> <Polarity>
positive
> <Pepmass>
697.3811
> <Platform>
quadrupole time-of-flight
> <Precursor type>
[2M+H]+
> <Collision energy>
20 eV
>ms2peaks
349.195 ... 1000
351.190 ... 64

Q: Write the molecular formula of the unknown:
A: C19H28N2O2S
Q: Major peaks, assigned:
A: 349.195 C19H29N2O2S+
